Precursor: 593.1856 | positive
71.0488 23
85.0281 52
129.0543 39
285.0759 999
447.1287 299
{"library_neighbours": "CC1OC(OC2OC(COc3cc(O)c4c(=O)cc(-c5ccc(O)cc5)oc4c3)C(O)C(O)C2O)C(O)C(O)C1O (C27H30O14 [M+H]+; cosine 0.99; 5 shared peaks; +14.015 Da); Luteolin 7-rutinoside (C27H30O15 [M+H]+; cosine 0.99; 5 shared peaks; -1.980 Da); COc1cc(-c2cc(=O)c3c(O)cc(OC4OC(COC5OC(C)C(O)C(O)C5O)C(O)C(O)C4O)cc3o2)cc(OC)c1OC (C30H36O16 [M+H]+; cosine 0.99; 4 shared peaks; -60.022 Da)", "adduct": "[M+H]+", "neutral_mass": "592.1792", "formula": "C28H32O14", "fragments": "447.1287 C22H23O10+; 285.0759 C16H13O5+; 85.0281 C4H5O2+", "neutral_losses": "C6H10O4 (an anhydro-deoxyhexose) to 447.1287", "rdbe": "13", "smiles": "COc1ccc(-c2coc3cc(OC4OC(COC5OC(C)C(O)C(O)C5O)C(O)C(O)C4O)cc(O)c3c2=O)cc1", "instrument": "Orbitrap ID-X", "collision_energy": "NCE 20%"}
